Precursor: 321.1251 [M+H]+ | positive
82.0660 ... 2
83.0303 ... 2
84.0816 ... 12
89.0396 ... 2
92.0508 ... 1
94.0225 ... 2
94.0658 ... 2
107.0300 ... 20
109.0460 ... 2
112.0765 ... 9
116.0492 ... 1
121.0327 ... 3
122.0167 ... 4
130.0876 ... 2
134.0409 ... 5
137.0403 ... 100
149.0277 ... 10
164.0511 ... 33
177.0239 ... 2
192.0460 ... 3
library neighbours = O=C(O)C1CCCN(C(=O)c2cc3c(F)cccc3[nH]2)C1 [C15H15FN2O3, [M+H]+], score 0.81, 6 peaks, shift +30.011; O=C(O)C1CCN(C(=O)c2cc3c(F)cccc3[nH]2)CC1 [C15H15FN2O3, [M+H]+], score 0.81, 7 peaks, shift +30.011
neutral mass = 320.1172
formula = C16H17FN2O4
fragments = 192.0460 C10H7FNO2+; 164.0511 C9H7FNO+; 149.0277 C8H4FNO+; 134.0409 C8H5FN+; 121.0327 C7H4FN+; 112.0765 C6H10NO+; 84.0816 C5H10N+
smiles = COc1ccc(F)c2[nH]c(C(=O)N3CCC(C(=O)O)CC3)cc12
instrument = Bruker timsTOF Pro 2
collision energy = 60 eV
ccs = 175.5
